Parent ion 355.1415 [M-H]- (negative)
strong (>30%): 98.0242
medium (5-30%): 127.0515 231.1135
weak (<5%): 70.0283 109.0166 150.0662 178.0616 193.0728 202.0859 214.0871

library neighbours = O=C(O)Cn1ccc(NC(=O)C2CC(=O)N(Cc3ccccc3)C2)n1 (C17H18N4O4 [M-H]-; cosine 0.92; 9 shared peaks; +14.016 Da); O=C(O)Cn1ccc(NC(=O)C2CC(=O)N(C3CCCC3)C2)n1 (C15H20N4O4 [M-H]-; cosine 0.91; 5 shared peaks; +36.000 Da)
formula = C18H20N4O4
precursor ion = C18H19N4O4-
name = 2-{3-[5-oxo-1-(1-phenylethyl)pyrrolidine-3-amido]-1H-pyrazol-1-yl}acetic acid
smiles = O=C1CC(C(=O)Nc2ccn(CC(=O)O)n2)CN1C(C)c1ccccc1
instrument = Bruker timsTOF Pro 2
collision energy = 40 eV
ccs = 181.2
